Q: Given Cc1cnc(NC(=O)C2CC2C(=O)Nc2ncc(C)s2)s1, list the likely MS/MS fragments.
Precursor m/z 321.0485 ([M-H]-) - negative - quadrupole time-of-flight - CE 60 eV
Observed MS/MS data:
78.024,12%
86.007,12%
103.042,10%
109.040,42%
109.044,14%
112.010,61%
113.018,100%
117.044,12%
118.052,11%
120.045,19%
135.018,15%
135.021,21%
161.029,12%
174.040,14%
175.050,11%
192.002,11%
CCS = 182.7
